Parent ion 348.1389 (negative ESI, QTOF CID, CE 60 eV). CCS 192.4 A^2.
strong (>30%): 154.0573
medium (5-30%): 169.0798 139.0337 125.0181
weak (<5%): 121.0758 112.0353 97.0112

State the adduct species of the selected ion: [M-H]-. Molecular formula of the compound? C17H23N3O3S. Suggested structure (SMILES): O=C(OC)c1c(C)[nH]c(C(=O)N(C)c2nc(C(C)CC)cs2)c1C.
